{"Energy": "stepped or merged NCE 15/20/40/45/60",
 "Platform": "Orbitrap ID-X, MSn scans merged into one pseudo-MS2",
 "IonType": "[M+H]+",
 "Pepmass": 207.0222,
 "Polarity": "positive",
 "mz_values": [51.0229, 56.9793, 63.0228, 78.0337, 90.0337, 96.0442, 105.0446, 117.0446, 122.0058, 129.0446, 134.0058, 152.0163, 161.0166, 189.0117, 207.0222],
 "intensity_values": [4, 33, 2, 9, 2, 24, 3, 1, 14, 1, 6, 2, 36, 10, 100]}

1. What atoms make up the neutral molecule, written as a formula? C9H6N2O2S
2. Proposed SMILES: O=C(O)c1csc(-c2ccccn2)n1
